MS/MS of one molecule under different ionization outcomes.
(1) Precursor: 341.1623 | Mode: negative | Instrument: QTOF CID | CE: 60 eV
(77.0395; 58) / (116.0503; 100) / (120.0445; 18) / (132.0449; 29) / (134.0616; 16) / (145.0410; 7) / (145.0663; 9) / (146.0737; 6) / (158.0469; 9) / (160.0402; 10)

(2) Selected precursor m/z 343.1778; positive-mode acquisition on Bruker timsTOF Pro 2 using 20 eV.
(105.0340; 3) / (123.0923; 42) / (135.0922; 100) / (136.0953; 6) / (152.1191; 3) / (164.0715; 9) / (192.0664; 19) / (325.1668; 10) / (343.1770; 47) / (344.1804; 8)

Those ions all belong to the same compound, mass 342.1696 from 341.1623 as [M-H]-, 342.1705 from 343.1778 as [M+H]+.
MolecularFormula: C18H22N4O3. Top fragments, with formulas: from the [M+H]+ precursor, 325.1668 C18H21N4O2+, 192.0664 C10H10NO3+, 164.0715 C9H10NO2+, 135.0922 C8H11N2+, 123.0923 C7H11N2+. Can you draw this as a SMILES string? c1(N(C)C)ncccc1CNC(=O)C(CO)NC(=O)c1ccccc1. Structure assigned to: N-{[2-(dimethylamino)pyridin-3-yl]methyl}-3-hydroxy-2-(phenylformamido)propanamide.
